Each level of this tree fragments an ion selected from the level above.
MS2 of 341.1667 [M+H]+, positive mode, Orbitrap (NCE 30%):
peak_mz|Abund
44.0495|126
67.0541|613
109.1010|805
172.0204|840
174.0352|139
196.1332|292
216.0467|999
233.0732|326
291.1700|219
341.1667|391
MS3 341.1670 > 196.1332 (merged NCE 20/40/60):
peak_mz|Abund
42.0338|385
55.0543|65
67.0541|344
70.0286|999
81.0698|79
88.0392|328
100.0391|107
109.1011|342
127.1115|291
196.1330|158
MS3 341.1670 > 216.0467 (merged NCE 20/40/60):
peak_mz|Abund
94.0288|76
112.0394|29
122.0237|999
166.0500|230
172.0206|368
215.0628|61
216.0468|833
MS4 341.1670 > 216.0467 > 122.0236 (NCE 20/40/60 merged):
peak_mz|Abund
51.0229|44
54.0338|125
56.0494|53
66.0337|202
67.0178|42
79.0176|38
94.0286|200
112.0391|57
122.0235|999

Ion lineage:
C17H23F2N2O3+ -(C6H5F2NO)-> C11H18NO2+
C17H23F2N2O3+ -(C8H15N)-> C9H8F2NO3+ -(C3H4F2O)-> C6H4NO2+
Which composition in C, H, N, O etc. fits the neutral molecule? C17H22F2N2O3. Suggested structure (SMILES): O=C(c1ccc(OC(F)F)nc1)N1CCOC2(CCCCCC2)C1.
